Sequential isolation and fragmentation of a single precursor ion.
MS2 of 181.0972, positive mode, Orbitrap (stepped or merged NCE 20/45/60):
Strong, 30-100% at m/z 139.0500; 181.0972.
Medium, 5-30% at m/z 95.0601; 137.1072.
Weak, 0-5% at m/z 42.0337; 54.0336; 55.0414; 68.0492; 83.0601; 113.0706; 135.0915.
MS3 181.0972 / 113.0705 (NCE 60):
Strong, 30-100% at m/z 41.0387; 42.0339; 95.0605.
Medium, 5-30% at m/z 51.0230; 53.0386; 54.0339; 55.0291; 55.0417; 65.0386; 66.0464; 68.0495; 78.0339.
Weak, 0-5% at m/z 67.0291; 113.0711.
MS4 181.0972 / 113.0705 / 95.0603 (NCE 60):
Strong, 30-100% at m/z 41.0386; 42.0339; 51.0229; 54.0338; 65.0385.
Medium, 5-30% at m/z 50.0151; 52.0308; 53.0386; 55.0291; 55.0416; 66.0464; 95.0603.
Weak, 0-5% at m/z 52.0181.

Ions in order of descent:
C9H13N2O2+, minus C4H4O gives C5H9N2O+, minus H2O gives C5H7N2+
ADDUCT: [M+H]+
FORMULA: C9H12N2O2
SMILES: Cn1nc2c(c1C(=O)O)CCCC2
